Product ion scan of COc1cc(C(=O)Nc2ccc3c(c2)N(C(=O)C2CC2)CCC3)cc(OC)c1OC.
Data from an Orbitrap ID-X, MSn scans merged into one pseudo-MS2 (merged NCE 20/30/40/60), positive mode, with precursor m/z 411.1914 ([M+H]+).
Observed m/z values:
Large [over 30%]: 139.0388	154.0623	175.0865	195.0651	243.1127	343.1648	411.1912
Medium [5 to 30%]: 53.0385	65.0385	69.0334	147.0551	187.0865
